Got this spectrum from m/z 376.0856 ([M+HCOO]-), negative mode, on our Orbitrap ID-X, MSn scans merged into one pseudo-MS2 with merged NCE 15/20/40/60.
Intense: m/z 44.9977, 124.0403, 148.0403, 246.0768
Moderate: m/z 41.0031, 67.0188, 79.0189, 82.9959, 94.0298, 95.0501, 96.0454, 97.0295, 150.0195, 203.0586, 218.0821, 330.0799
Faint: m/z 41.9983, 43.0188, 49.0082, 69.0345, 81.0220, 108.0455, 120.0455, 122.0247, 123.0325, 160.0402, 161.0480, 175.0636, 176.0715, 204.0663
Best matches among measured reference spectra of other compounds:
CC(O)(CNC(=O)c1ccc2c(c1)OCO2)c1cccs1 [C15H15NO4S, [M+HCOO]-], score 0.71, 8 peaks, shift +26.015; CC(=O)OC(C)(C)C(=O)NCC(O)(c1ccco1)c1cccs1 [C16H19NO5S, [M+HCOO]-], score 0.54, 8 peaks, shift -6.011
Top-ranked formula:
C17H17NO4S
Main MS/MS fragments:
330.0799 C17H16NO4S-; 246.0768 C13H12NO4-; 124.0403 C6H6NO2-
Write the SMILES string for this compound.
Cc1cc(C(=O)NCC(O)(c2ccoc2)c2cccs2)c(C)o1
